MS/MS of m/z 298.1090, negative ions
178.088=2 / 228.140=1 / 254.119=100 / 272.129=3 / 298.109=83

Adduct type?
[M-H]-
Neutral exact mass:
299.1158
Formulas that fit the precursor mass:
C12H20F3NO2S (-1.4 ppm), C17H17NO4 (+1.7 ppm), C10H22NO7P (+9.7 ppm); 34 CHNOPSFCl formulas within 10 ppm
Composition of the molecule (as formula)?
C17H17NO4
What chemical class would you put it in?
Benzenoids > Benzene and substituted derivatives
SMILES:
CC1=CC(C)C2C(=O)N(c3ccc(C(=O)O)cc3)C(=O)C2C1
Instrument:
Bruker timsTOF Pro 2
CE:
20 eV
Collision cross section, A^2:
181.6
